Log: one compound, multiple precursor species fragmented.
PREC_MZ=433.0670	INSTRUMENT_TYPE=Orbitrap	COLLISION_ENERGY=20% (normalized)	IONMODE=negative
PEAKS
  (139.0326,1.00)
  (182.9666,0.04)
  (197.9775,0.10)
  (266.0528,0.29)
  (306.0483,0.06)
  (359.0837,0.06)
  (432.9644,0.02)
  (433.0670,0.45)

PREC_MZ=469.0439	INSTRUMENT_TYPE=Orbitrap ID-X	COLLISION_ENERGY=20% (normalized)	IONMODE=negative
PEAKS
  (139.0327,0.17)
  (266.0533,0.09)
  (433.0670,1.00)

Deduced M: 434.0743 from 433.0670 as [M-H]-, 434.0745 from 469.0439 as [M+Cl]-.
FORMULA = C18H19ClN6OS2
FRAGMENTS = from the [M-H]- precursor, 306.0483 C12H12N5OS2-
SMILES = Cc1cc(C)nc(SCc2nnc(SCC(=O)Nc3cccc(Cl)c3)n2C)n1
